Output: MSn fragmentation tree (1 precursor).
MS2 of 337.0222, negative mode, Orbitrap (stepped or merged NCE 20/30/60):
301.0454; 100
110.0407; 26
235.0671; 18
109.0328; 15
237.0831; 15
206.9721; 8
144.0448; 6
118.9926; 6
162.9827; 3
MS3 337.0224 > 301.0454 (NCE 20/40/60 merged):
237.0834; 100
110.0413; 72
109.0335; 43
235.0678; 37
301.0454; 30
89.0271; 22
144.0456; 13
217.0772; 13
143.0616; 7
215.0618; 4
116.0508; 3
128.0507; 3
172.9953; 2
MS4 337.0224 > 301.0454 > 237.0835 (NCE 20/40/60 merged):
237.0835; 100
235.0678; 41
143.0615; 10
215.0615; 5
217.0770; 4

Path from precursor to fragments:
C15H11ClFN2O2S- -(ClH)-> C15H10FN2O2S-
Q: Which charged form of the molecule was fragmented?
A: [M+Cl]-
Q: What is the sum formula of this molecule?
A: C15H11FN2O2S
Q: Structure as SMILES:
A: O=S(=O)(Nc1cccc(F)c1)c1ccc2ncccc2c1
